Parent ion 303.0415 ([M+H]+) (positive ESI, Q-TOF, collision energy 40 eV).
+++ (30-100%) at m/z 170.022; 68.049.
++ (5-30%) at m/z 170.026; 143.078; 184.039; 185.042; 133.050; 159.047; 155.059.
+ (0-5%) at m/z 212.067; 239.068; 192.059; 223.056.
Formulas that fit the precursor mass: C12H9F3N2O2S (+1.8 ppm), C8H16FN2O3PS2 (+6.0 ppm), C12H7ClN6O2 (+7.7 ppm), C9H13F3N2O2S2 (-9.4 ppm), C9H11Cl2F3N4 (+9.7 ppm); 71 CHNOPSFCl formulas within 10 ppm. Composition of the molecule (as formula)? C12H9F3N2O2S. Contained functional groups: nitrile; sulfonamide; benzene ring; trifluoromethyl; alkyne. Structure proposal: C#CCN(C)S(=O)(=O)c1ccc(C(F)(F)F)cc1C#N.
